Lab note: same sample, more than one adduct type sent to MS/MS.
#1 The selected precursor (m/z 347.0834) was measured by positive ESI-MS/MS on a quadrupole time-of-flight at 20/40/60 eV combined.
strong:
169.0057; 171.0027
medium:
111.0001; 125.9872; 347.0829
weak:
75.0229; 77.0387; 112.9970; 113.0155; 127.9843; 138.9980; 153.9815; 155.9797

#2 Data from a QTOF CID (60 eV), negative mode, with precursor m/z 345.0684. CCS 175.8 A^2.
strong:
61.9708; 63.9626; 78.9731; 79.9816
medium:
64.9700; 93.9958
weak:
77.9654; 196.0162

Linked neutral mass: 346.0761 from 347.0834 as [M+H]+, 346.0757 from 345.0684 as [M-H]-
Formula: C14H19ClN2O4S
Fragments: from the [M+H]+ precursor, 169.0057 C8H6ClO2+; 153.9815 C7H3ClO2+; 111.0001 C6H4Cl+; 77.0387 C6H5+
Smiles: COc1cc(Cl)ccc1C(=O)N1CCCC(CS(N)(=O)=O)C1
